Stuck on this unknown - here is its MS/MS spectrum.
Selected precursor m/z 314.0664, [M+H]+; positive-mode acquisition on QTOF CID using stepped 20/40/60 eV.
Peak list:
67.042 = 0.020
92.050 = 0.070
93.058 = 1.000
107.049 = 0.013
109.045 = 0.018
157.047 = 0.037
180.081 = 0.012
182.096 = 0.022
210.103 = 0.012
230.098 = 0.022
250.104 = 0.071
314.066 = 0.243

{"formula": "C14H13F2NO3S", "groups": "benzene ring, pyridine", "smiles": "O=S(=O)(Cc1ccncc1)Cc1cccc(OC(F)F)c1", "name": "4-({[3-(difluoromethoxy)phenyl]methanesulfonyl}methyl)pyridine"}
